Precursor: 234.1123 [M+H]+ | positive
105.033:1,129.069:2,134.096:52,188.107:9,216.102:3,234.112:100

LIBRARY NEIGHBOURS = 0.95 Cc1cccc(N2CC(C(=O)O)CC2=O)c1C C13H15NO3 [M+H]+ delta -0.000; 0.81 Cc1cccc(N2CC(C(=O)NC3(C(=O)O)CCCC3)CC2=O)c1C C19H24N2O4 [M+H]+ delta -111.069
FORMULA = C13H15NO3
FRAGMENTS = 216.102 C13H14NO2+; 188.107 C12H14NO+; 134.096 C9H12N+
SMILES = Cc1ccc(N2CC(C(=O)O)CC2=O)cc1C
INSTRUMENT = Orbitrap ID-X
COLLISION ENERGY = 20% (normalized)
